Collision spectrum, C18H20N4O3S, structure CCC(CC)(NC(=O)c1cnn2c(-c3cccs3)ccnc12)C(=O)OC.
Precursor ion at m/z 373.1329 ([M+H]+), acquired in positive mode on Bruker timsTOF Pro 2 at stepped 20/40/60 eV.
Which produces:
{"mz_array": [146.0066, 173.0176, 200.0285, 227.0395, 228.0234, 313.1128, 373.1341], "intensity_array": [2, 6, 13, 3, 100, 5, 3], "assignment": ["", "", "C10H6N3S+", "C11H7N4S+", "C11H6N3OS+", "C16H17N4OS+", "C18H21N4O3S+"]}
Collision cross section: 185.0
